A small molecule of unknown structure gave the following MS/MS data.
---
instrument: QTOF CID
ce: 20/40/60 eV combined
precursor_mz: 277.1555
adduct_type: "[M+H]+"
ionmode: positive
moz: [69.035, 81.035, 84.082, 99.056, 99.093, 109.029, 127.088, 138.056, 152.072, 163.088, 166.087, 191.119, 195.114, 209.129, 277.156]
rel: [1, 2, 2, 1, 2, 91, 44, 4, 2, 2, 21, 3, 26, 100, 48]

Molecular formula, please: C15H20N2O3. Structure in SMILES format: Cc1ccoc1C(=O)N1CCCN(C(=O)C2CC2)CC1.
